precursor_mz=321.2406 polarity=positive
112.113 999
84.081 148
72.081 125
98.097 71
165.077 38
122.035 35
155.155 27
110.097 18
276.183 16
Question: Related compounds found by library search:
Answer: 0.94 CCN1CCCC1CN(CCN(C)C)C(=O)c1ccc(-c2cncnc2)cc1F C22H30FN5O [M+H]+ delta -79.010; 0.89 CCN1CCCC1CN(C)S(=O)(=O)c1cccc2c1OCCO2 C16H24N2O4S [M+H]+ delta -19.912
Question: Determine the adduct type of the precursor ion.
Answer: [M+H]+
Question: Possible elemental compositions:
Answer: C14H33N4O2P (-2.5 ppm), C16H28N6O (+2.7 ppm), C18H34F2S (-5.0 ppm), C20H32O3 (-5.7 ppm); 13 CHNOPSFCl formulas within 10 ppm
Question: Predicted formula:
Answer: C16H28N6O
Question: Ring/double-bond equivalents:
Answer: 6
Question: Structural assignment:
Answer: c1ncnc(N)c1C(=O)N(CCN(C)C)CC1CCCN1CC
Question: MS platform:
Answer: Bruker timsTOF Pro 2
Question: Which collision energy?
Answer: 40 eV
